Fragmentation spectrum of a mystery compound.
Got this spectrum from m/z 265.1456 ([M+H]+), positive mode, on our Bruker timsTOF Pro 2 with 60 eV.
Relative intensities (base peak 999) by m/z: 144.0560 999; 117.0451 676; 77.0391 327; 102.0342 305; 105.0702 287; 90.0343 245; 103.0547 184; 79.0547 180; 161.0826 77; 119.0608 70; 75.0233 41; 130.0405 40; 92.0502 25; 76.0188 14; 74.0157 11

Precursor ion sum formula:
C16H17N4+
Formula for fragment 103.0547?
C8H7+
Single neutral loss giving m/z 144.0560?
C8H11N
Substructure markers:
77.0391 = phenyl
Predicted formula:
C16H16N4
Can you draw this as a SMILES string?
C(C)(Nc1nc(N)nc2ccccc12)c1ccccc1
Record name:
N4-(1-phenylethyl)quinazoline-2,4-diamine
